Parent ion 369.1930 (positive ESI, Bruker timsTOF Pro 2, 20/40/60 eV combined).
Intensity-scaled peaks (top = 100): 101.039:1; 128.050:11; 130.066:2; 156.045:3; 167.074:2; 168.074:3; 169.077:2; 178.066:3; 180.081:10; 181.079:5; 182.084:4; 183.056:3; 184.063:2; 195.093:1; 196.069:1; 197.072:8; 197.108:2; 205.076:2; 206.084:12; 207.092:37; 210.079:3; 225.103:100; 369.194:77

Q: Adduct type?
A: [M+H]+
Q: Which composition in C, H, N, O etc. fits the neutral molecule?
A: C20H24N4O3
Q: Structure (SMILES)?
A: C(=O)(NCCCN1CCOC1=O)c1cc2ccccc2nc1N1CCCC1
Q: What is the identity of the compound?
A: N-[3-(2-oxo-1,3-oxazolidin-3-yl)propyl]-2-(pyrrolidin-1-yl)quinoline-3-carboxamide
